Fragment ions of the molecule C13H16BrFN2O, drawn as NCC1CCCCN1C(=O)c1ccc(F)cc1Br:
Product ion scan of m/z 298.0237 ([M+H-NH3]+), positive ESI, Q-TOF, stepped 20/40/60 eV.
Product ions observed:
> 30 %	200.9362 [C7H3BrFO+]	298.0243 [C13H14BrFNO+]
5–30 %	172.9409 [C6H3BrF+]	186.9559
≤ 5 %	94.0227 [C6H3F+]	112.0330
CCS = 150.4
